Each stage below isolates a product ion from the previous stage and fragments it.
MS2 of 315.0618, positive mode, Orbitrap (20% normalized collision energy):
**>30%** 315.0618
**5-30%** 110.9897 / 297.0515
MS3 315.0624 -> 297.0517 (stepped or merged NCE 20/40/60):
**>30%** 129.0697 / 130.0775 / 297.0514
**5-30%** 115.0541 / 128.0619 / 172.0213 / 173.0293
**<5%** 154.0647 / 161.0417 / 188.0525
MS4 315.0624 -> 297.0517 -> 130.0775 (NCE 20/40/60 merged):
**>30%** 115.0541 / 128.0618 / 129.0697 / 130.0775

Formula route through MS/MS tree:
C16H15N2OS2+ -(H2O)-> C16H13N2S2+
adduct: [M+H]+
formula: C16H14N2OS2
smiles: Cc1ccc(C)c(-c2csc(NC(=O)c3cccs3)n2)c1
name: N-[4-(2,5-dimethylphenyl)-1,3-thiazol-2-yl]thiophene-2-carboxamide
